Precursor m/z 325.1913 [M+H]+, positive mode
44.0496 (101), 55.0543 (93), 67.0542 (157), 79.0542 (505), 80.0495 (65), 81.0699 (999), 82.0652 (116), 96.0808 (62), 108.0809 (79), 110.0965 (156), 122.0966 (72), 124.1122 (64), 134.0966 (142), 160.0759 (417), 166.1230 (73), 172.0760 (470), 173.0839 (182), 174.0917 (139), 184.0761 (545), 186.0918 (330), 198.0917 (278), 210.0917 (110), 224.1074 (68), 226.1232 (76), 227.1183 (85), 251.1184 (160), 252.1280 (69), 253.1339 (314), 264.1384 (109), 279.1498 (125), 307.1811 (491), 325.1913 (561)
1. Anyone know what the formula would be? C20H24N2O2
2. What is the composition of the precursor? C20H25N2O2+
3. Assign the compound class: Alkaloids and derivatives / Cinchona alkaloids
4. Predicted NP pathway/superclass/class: Alkaloids > Tryptophan alkaloids
5. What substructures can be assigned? alcohol, methoxy, tertiary amine, benzene ring, pyridine, piperidine
6. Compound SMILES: C=CC1CN2CCC1CC2C(O)c1ccnc2ccc(OC)cc12
7. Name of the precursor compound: 6'-Methoxycinchonan-9-ol
8. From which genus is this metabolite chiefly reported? Cinchona
9. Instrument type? Orbitrap ID-X
10. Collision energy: 45% (normalized)
